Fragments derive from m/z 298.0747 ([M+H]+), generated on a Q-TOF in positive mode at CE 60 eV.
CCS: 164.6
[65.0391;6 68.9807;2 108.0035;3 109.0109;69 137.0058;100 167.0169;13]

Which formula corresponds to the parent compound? C13H15NO5S. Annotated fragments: 167.0169 C8H7O2S+; 137.0058 C7H5OS+; 109.0109 C6H5S+. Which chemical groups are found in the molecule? carboxylic acid, amide, morpholine, thiophene. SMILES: O=C(O)C1CN(C(=O)c2cc3c(s2)CCOC3)CCO1.
